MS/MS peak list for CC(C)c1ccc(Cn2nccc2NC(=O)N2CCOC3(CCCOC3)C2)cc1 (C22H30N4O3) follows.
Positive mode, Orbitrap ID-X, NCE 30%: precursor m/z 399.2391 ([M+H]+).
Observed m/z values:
tall [>30%]	133.1010 [C10H13+]
medium [5-30%]	74.0599 [C3H8NO+]; 97.0646 [C6H9O+]; 158.1173 [C8H16NO2+]
short [<5%]	105.0697 [C8H9+]; 202.1072; 242.1288 [C14H16N3O+]; 399.2382 [C22H31N4O3+]
